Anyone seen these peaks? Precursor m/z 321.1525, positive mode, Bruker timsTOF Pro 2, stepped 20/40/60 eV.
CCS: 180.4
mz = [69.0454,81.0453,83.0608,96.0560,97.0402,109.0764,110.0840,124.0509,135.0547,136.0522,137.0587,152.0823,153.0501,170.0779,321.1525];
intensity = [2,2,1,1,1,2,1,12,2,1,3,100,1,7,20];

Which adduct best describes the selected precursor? [M+H]+. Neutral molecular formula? C16H18F2N4O. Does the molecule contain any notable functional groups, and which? urea; benzene ring; pyrazole; aryl fluoride. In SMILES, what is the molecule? n1c(CC)c(NC(=O)N2CCc3c(F)ccc(F)c3C2)cn1C. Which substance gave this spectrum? N-(3-ethyl-1-methyl-1H-pyrazol-4-yl)-5,8-difluoro-1,2,3,4-tetrahydroisoquinoline-2-carboxamide.
